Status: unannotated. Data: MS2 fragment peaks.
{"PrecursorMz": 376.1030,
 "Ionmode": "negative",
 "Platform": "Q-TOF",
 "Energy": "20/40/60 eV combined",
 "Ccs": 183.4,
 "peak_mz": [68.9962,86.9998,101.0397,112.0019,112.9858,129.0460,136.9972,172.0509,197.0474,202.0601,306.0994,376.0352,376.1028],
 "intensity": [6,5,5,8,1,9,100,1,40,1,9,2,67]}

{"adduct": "[M-H]-", "formula": "C17H14F3N5O2", "smiles": "O=C(NC1(c2noc(C(F)(F)F)n2)CCCC1)c1cnnc2ccccc12"}
